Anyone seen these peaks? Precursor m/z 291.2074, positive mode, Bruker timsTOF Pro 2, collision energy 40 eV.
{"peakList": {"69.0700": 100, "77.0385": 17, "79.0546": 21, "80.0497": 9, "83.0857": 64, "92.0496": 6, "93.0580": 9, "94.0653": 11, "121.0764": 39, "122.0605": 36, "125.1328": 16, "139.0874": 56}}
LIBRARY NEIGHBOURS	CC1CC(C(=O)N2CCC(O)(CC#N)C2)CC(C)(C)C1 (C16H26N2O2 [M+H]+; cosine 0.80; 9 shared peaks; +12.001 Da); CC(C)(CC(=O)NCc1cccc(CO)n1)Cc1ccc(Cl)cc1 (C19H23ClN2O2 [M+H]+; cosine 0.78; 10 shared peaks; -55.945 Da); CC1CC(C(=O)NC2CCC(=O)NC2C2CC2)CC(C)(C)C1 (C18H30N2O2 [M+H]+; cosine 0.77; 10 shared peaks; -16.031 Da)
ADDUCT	[M+H]+
FORMULA	C17H26N2O2
FRAGMENTS	139.0874 C7H11N2O+; 122.0605 C7H8NO+; 121.0764 C7H9N2+; 83.0857 C6H11+; 69.0700 C5H9+
SMILES	CC1CC(C(=O)NCc2cccc(CO)n2)CC(C)(C)C1
